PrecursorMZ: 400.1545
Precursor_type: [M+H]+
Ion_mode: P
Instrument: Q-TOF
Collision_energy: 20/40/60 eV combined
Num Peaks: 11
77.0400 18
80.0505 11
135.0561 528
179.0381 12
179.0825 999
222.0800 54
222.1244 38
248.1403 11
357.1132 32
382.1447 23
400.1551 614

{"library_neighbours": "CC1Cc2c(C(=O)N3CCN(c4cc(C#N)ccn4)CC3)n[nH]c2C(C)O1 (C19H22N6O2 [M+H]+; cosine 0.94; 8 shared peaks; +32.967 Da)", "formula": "C20H22ClN5O2", "fragments": "357.1132 C18H18ClN4O2+, 222.1244 C11H16N3O2+, 222.0800 C11H13ClN3+, 135.0561 C7H7N2O+", "smiles": "CC1Cc2c(C(=O)N3CCN(c4ccc(C#N)cc4Cl)CC3)n[nH]c2C(C)O1"}
